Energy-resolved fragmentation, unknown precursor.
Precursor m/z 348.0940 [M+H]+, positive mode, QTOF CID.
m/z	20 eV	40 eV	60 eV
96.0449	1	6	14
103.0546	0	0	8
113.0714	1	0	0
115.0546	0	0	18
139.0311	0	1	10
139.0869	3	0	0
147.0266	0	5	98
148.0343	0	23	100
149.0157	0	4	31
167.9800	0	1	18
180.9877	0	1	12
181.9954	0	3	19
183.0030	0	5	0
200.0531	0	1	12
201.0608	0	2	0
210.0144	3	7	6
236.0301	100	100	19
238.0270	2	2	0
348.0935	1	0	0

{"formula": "C17H18ClN3OS", "smiles": "Cc1cnc(CNC(C)c2nc(-c3ccc(Cl)cc3)c(C)s2)o1"}
